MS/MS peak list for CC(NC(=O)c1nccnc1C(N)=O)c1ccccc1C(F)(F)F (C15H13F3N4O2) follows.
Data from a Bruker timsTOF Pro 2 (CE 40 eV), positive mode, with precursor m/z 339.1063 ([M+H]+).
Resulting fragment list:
79.029 = 19 <C4H3N2+>; 94.040 = 3 <C4H4N3+>; 122.035 = 8 <C5H4N3O+>; 133.045 = 46 <C9H6F+>; 150.030 = 65 <C6H4N3O2+>; 153.052 = 100 <C9H7F2+>; 173.058 = 35 <C9H8F3+>
